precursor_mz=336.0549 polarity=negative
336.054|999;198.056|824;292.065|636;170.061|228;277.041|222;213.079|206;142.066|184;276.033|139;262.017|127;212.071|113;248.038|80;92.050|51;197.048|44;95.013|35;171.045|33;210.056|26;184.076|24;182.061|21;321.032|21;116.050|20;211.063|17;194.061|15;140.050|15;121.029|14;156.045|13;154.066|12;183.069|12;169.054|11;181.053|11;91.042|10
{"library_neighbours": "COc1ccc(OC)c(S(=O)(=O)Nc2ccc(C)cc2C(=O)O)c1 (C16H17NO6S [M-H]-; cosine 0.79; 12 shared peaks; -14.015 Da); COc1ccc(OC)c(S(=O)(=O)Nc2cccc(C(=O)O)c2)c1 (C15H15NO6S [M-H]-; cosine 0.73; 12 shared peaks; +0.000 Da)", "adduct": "[M-H]-", "neutral_mass": "337.0620", "formula": "C15H15NO6S", "groups": "carboxylic acid, methoxy, aniline nitrogen, sulfonamide, benzene ring", "name": "2-(3,4-dimethoxybenzenesulfonamido)benzoic acid", "smiles": "COc1ccc(S(=O)(=O)Nc2ccccc2C(=O)O)cc1OC", "instrument": "Bruker timsTOF Pro 2", "collision_energy": "stepped 20/40/60 eV", "ccs": "170.6"}
